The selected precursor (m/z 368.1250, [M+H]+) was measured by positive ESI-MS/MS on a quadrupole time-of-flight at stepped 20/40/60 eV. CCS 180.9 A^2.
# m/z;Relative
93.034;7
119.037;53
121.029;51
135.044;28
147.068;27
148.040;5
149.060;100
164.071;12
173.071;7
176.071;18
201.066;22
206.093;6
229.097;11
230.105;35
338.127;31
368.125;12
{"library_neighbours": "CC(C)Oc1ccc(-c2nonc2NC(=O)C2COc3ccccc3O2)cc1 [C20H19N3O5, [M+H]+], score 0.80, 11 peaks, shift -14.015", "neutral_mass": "367.1168", "candidate_formulas": "C12H14F5N7O (-0.8 ppm), C12H22F4NO5P (+1.5 ppm), C19H17N3O5 (+2.5 ppm), C10H20F3N3O8 (-6.9 ppm), C9H18F5N7OS (-9.9 ppm); 102 CHNOPSFCl formulas within 10 ppm", "formula": "C19H17N3O5", "precursor_ion": "C19H18N3O5+", "name": "N-[4-(4-ethoxyphenyl)-1,2,5-oxadiazol-3-yl]-2,3-dihydro-1,4-benzodioxine-2-carboxamide", "smiles": "CCOc1ccc(-c2nonc2NC(=O)C2COc3ccccc3O2)cc1"}
